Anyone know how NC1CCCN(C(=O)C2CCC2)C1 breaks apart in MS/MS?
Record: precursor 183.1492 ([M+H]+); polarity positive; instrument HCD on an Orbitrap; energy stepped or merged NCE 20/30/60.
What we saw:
55.0540:46 56.0493:11 83.0489:4 84.0804:100 101.1070:4 166.1225:44 183.1491:19
